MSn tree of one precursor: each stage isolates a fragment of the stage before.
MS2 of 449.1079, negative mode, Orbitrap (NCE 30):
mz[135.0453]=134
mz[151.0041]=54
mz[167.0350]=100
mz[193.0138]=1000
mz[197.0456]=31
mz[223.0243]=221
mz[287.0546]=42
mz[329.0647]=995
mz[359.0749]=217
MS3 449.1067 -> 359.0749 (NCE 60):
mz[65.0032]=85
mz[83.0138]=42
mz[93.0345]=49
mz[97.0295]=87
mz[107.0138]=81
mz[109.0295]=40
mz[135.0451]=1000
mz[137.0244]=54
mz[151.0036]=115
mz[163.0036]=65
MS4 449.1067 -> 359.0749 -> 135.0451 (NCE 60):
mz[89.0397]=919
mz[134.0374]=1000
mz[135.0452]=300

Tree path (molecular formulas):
C21H21O11- -(C3H6O3)-> C18H15O8- -(C10H8O6)-> C8H7O2-
1. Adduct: [M-H]-
2. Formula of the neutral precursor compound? C21H22O11
3. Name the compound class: Flavonoid glycosides
4. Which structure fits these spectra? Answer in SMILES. O=C1CC(c2ccc(O)c(O)c2)Oc2cc(O)c(C3OC(CO)C(O)C(O)C3O)c(O)c21
5. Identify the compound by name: 2-(3,4-dihydroxyphenyl)-5,7-dihydroxy-6-[3,4,5-trihydroxy-6-(hydroxymethyl)oxan-2-yl]-2,3-dihydrochromen-4-one
6. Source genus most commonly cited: Aspalathus
